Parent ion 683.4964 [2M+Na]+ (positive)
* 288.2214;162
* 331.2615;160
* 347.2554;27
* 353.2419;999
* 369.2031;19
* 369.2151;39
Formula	C18H30N6
Rdbe	7
Groups	tertiary amine, piperidine, pyrazole
Smiles	CCn1cc(CN(C)CC2CCCN(C)C2c2ccnn2C)cn1
Instrument	Bruker timsTOF Pro 2
Collision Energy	20/40/60 eV combined
Ccs	262.9
